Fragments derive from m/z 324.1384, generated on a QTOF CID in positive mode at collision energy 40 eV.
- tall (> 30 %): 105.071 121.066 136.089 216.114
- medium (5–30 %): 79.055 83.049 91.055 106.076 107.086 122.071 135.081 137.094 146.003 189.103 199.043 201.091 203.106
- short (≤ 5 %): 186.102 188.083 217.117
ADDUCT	[M+H]+
FORMULA	C15H21N3O3S
SMILES	COc1ccc(S(=O)(=O)Nc2ccnn2C(C)C)c(C)c1C
